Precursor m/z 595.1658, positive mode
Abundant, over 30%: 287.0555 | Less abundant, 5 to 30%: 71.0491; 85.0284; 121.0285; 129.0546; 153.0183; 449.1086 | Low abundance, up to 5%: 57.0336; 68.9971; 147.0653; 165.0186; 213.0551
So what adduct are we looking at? [M+H]+. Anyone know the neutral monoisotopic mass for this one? 594.1585. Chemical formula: C27H30O15. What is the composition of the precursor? C27H31O15+. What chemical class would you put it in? Flavonoids / Flavonoid glycosides. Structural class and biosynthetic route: Shikimates and Phenylpropanoids / Flavonoids. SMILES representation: c1cc(-c2oc3cc(O)cc(O)c3c(=O)c2OC2OC(CO)C(O)C(OC3OC(C)C(O)C(O)C3O)C2O)ccc1O. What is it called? 3''-O-L-Rhamnopyranosylastragalin. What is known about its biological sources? Peltophorum pterocarpum, Justicia laevilinguis, Justicia comata, among others. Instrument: Orbitrap ID-X, MSn scans merged into one pseudo-MS2. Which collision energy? NCE 15/20/40/60 merged.
